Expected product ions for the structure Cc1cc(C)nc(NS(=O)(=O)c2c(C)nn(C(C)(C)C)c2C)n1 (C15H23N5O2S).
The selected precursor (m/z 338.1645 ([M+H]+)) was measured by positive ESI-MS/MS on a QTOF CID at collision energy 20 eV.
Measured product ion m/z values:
m=97.0764 h=22, m=153.1390 h=18, m=186.0339 h=7, m=282.1025 h=56, m=284.0989 h=4,
m=338.1651 h=100
